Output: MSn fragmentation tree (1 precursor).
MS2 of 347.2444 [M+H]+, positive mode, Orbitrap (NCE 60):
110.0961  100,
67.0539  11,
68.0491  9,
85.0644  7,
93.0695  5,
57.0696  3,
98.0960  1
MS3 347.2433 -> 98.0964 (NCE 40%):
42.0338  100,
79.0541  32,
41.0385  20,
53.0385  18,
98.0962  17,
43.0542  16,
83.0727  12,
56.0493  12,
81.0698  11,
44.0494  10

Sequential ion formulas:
C19H31N4O2+ -(C13H19N3O2)-> C6H12N+
Q: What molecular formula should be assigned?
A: C19H30N4O2
Q: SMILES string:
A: C(=O)(C1CCOCC1)N1C2CCC1CC(n1cc(C(C)(C)C)nn1)C2
